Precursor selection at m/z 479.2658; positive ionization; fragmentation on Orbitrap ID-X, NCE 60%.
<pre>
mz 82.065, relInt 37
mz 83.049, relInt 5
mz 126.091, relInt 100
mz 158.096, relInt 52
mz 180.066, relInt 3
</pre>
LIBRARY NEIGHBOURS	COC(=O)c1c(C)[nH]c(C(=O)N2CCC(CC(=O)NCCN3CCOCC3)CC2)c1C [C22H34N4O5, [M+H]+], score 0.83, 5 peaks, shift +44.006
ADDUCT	[M+H]+
CANDIDATE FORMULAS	C27H34N4O4 (+1.1 ppm), C17H40F2N6O3S2 (+2.9 ppm), C17H32F6N8O (-3.8 ppm); 78 CHNOPSFCl formulas within 5 ppm
FORMULA	C27H34N4O4
FRAGMENTS	158.096 C11H12N+, 126.091 C7H12NO+, 83.049 C5H7O+, 82.065 C5H8N+
SMILES	COC(=O)c1c(C)[nH]c(C(=O)N2CCC(CC(=O)NCCc3c[nH]c4ccc(C)cc34)CC2)c1C
